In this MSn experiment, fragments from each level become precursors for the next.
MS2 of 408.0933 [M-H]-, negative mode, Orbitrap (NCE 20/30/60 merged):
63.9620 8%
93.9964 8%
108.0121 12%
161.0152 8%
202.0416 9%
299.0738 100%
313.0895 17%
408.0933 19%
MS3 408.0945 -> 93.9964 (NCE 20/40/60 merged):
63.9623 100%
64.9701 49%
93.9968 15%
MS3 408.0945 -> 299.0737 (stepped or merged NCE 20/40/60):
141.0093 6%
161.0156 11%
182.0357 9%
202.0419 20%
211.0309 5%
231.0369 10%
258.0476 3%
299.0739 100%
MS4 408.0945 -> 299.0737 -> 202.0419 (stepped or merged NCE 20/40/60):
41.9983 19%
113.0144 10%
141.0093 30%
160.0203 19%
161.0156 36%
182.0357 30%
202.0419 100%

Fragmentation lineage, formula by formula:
C17H16F2N5O3S- -(C16H12F2N4O)-> CH4NO2S-
1. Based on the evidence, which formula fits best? C17H17F2N5O3S
2. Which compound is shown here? Verubecestat
3. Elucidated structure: CN1C(N)=NC(C)(c2cc(NC(=O)c3ccc(F)cn3)ccc2F)CS1(=O)=O
